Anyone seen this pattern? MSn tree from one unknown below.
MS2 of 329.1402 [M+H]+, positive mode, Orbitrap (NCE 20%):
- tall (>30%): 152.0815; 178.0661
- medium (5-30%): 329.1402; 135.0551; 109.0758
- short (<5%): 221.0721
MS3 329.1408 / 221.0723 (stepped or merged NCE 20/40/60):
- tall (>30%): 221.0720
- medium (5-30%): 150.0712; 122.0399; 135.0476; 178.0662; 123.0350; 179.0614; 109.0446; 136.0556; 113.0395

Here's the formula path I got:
C17H18FN4O2+, minus C6H8N2 gives C11H10FN2O2+
1. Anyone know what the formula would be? C17H17FN4O2
2. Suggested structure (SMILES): c1cnc(NC(=O)NC2CC(=O)N(c3cccc(F)c3)C2)c(C)c1
